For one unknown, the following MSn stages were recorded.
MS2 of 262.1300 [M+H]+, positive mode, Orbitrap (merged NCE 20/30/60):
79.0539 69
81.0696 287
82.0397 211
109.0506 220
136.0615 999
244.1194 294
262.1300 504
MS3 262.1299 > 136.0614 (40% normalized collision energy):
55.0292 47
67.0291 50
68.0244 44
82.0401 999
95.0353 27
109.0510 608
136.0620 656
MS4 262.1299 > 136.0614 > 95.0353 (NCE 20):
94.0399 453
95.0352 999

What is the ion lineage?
C12H16N5O2+ -(C7H10O2)-> C5H6N5+ -(C2H3N)-> C3H3N4+
1. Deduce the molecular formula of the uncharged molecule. C12H15N5O2
2. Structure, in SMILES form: c1(NC2CCC(C(=O)O)CC2)nccn2cnnc12
